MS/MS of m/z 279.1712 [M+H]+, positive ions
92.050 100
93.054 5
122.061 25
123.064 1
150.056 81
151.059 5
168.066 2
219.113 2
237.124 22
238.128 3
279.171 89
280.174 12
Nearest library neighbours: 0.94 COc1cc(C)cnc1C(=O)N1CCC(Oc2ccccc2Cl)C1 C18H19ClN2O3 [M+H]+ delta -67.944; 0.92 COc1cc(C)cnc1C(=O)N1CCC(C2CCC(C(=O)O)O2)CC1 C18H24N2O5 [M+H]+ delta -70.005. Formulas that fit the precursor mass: C13H27O4P (-2.8 ppm), C15H22N2O3 (+3.2 ppm), C10H23ClN6O (+6.2 ppm), C10H20F2N6O (-9.9 ppm); 14 CHNOPSFCl formulas within 10 ppm. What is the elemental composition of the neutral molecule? C15H22N2O3. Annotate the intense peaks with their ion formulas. 150.056 C8H8NO2+; 122.061 C7H8NO+; 92.050 C6H6N+. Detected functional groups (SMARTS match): amide, methoxy, pyridine, pyrrolidine. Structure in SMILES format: CC(C)OC1CCN(C(=O)c2ncc(C)cc2OC)C1. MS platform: Bruker timsTOF Pro 2. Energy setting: stepped 20/40/60 eV. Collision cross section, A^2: 165.2.
